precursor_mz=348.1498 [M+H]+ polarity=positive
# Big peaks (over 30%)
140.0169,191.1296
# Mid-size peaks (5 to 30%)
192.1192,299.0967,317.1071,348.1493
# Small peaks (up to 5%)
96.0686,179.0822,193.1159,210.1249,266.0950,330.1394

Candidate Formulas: C16H21N5O2S (+2.7 ppm), C15H26Cl2F3N (+8.9 ppm), C10H26N3O8P (-9.3 ppm); 65 CHNOPSFCl formulas within 10 ppm
Formula: C16H21N5O2S
Fragments: 317.1071 C15H17N4O2S+, 299.0967 C15H15N4OS+, 191.1296 C10H15N4+, 140.0169 C6H6NOS+
Smiles: Cc1nsc(C)c1C(=O)NC1CCC(=O)N(C)C1c1ccnn1C
Instrument: Bruker timsTOF Pro 2
Collision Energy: 20 eV
Ccs: 186.5
